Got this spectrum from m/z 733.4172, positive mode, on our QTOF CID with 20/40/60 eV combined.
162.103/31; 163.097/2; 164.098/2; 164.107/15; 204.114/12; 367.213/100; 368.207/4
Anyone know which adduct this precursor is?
[2M+H]+
Computed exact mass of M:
366.2056
Write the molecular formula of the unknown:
C21H26N4O2
Identify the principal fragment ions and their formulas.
367.213 C21H27N4O2+, 204.114 C11H14N3O+, 164.107 C10H14NO+, 162.103 C9H12N3+
Note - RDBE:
11
Top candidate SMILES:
COc1ccc2c(c1)CCCN2C(=O)CCc1c(C)nn(CCC#N)c1C
Library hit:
3-{4-[3-(6-methoxy-1,2,3,4-tetrahydroquinolin-1-yl)-3-oxopropyl]-3,5-dimethyl-1H-pyrazol-1-yl}propanenitrile
